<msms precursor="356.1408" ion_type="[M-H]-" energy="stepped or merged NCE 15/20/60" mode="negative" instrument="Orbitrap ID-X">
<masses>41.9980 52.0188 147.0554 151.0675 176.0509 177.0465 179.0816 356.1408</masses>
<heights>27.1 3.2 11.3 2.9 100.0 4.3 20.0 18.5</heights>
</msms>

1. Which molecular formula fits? C19H20FN3O3
2. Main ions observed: 179.0816 C9H11N2O2-, 177.0465 C9H6FN2O-, 147.0554 C8H7N2O-, 52.0188 C3H2N-, 41.9980 CNO-
3. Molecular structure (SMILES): COc1ccccc1CNC(=O)NC1CC(=O)N(c2cccc(F)c2)C1
